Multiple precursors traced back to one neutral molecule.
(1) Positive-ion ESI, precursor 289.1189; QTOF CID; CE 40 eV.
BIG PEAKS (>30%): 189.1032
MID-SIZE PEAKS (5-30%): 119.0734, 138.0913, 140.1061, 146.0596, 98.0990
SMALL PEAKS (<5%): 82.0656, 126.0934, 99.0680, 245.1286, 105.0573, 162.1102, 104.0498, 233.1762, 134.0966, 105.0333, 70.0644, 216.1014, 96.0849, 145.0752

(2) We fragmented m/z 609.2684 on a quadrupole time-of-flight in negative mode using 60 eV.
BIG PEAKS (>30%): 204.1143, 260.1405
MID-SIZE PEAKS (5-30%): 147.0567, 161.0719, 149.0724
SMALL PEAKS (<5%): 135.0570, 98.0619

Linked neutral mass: 305.1382 from 289.1189 as [M+H-NH3]+; 305.1378 from 609.2684 as [2M-H]-
What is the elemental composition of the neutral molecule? C15H19N3O4
Which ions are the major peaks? from the [M+H-NH3]+ precursor, 189.1032 C11H13N2O+, 146.0596 C9H8NO+, 138.0913 C8H12NO+, 119.0734 C8H9N+, 82.0656 C5H8N+
Canonical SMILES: CC(C(=O)O)C(=O)N1CCN(c2ccc(C(N)=O)cc2)CC1
